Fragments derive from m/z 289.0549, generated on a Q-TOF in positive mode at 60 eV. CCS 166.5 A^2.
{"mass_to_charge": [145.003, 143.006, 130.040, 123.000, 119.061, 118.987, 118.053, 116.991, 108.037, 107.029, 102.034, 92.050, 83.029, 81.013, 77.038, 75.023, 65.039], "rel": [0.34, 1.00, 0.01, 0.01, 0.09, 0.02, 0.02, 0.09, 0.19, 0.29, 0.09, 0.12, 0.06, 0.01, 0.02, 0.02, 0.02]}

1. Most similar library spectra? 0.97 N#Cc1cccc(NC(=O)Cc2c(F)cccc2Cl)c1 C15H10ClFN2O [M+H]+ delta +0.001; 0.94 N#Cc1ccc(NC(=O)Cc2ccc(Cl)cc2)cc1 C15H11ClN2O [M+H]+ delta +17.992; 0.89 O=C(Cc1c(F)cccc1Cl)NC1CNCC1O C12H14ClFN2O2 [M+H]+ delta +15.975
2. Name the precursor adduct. [M+H]+
3. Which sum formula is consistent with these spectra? C15H10ClFN2O
4. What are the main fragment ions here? 143.006 C7H5ClF+, 108.037 C7H5F+, 107.029 C7H4F+, 102.034 C7H4N+, 92.050 C6H6N+
5. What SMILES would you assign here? N#Cc1ccc(NC(=O)Cc2c(F)cccc2Cl)cc1
6. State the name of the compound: 2-(2-chloro-6-fluorophenyl)-N-(4-cyanophenyl)acetamide
